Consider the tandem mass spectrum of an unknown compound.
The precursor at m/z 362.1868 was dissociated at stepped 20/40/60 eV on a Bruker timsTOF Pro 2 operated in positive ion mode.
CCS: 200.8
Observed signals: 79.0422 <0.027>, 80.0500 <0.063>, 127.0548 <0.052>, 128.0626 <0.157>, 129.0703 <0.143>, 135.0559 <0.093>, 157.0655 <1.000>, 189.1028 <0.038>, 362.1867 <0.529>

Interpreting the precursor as [M+H]+ gives M = 362.1868 - 1.0073, i.e. 361.1795 Da.
Of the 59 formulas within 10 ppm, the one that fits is C22H23N3O2 (+1.4 ppm, RDBE 13).
Main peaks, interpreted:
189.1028 C11H13N2O+, loss of C11H11NO
157.0655 C11H9O+, loss of C11H15N3O
135.0559 C7H7N2O+, loss of C15H17NO
129.0703 C10H9+, loss of C12H15N3O2
128.0626 C10H8+, loss of C12H16N3O2
127.0548 C10H7+, loss of C12H17N3O2
80.0500 C5H6N+, loss of C17H18N2O2
Best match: c1(C(=O)NC2CCN(C(=O)c3ccncc3)CC2)ccc2c(c1)CCC=C2 [C22H23N3O2]
